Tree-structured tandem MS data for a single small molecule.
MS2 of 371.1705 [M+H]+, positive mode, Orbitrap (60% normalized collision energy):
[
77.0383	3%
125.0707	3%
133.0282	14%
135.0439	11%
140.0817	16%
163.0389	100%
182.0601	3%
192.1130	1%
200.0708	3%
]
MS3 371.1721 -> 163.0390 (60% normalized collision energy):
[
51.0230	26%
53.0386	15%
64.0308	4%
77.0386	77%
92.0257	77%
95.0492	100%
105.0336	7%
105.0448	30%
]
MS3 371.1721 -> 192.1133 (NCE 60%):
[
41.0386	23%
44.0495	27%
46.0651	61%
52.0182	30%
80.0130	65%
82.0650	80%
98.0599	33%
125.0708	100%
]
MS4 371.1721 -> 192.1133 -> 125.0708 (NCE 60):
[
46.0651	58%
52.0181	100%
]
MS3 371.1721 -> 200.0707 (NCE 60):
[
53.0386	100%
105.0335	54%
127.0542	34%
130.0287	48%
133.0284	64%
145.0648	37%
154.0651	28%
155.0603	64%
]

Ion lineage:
C19H23N4O4+ -(C10H16N4O)-> C9H7O3+
C19H23N4O4+ -(C9H9NO3)-> C10H14N3O+
C19H23N4O4+ -(C7H13N3O2)-> C12H10NO2+
What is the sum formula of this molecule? C19H22N4O4
Write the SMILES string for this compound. n1nc(N(C)C)ccc1OC1CCN(C(=O)c2ccccc2C(=O)OC)C1
